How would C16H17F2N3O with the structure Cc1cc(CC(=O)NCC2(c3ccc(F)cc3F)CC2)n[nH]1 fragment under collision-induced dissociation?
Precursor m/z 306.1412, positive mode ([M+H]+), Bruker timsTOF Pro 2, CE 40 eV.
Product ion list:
mz,intensity
95.0611,87
119.0301,6
123.0562,24
127.0367,100
139.0365,43
146.0531,2
147.0363,2
147.0612,10
152.0442,6
165.0521,5
167.0676,43
184.0945,4
